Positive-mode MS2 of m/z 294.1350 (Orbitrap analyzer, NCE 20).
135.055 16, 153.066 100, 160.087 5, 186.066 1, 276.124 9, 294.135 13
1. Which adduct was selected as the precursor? [M+H]+
2. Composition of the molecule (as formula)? C16H15N5O
3. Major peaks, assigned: 276.124 C16H14N5+, 160.087 C9H10N3+, 135.055 C7H7N2O+
4. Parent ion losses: H2O (water) to 276.124
5. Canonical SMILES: O=C(Nc1cccc(-c2ccn[nH]2)c1)c1n[nH]c2c1CCC2
